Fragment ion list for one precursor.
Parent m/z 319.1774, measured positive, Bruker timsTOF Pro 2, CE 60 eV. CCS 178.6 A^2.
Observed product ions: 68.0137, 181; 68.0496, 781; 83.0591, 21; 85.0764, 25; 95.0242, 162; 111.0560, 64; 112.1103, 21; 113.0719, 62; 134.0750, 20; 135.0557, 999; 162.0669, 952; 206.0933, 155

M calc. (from [M+H]+): 319.1774 - 1.0073 = 318.1701 Da
My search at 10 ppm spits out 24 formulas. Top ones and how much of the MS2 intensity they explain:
C9H22N10OS +0.8 ppm, 71%
C16H22N4O3 +2.9 ppm, 99%
C14H19FN8 -4.9 ppm, 87%
C9H19FN10O2 +7.8 ppm, 71%
C21H22N2O -9.7 ppm, 67%
Under C16H22N4O3, m/z 206.0933 reads as C10H12N3O2+; under C14H19FN8 it has no valid formula.
Formula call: C16H22N4O3 | +2.9 ppm | RDBE 8
Major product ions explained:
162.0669 C8H8N3O+, loss of C8H15NO2
135.0557 C7H7N2O+, loss of C9H16N2O2
95.0242 C4H3N2O+, loss of C12H20N2O2
68.0496 C4H6N+, loss of C12H17N3O3
68.0137 C3H2NO+, loss of C13H21N3O2
Bond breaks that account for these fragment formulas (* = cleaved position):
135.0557 *c1cc(=O)[nH]c(C2CC2)n1
95.0242 *c1cc(=O)[nH]c(*)n1
68.0137 *CCNC(*)=O
The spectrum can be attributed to 2-cyclopropyl-6-[2-(2-methylpropyl)-3-oxopiperazine-1-carbonyl]-3,4-dihydropyrimidin-4-one, C16H22N4O3, c1c(C(=O)N2CCNC(=O)C2CC(C)C)nc(C2CC2)[nH]c1=O.
